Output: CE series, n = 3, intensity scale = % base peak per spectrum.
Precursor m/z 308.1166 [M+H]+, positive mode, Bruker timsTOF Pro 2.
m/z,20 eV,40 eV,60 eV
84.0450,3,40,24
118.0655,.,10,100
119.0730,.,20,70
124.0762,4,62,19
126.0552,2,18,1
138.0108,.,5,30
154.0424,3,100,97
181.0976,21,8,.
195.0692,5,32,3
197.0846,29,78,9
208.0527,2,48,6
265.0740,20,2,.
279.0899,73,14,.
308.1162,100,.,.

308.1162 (C15H19ClN3O2+) dominates at low energy and 118.0655 (C8H8N+) at high energy.
Q: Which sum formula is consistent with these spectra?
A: C15H18ClN3O2
Q: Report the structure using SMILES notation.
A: O=C1CC(C(=O)N2CCN(c3ccccc3Cl)CC2)CN1
